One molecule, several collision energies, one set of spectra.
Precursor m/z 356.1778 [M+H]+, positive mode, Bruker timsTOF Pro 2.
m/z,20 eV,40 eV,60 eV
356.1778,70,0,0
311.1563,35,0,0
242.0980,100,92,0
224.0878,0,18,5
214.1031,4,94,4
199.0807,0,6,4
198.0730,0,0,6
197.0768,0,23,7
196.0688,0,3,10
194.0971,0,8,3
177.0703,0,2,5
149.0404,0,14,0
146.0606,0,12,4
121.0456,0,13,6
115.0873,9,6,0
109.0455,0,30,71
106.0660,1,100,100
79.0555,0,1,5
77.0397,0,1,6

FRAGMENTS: 311.1563 C19H20FN2O+; 242.0980 C15H13FNO+; 224.0878 C15H11FN+; 214.1031 C14H13FN+; 121.0456 C8H6F+; 109.0455 C7H6F+
FORMULA: C20H22FN3O2
NAME: 1-({2-[2-(3-fluorophenyl)acetamido]phenyl}methyl)pyrrolidine-2-carboxamide
SMILES: N(C(=O)Cc1cccc(F)c1)c1ccccc1CN1CCCC1C(N)=O
